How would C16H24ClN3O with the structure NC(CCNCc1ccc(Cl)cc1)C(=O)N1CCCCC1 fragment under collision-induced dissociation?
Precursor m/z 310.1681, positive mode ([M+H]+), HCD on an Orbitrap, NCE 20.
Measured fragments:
strong (>30%): 86.0964 [C5H12N+] 169.1336 [C9H17N2O+]
medium (5-30%): 310.1683 [C16H25ClN3O+]
weak (<5%): 125.0153 [C7H6Cl+] 225.0792 [C11H14ClN2O+]
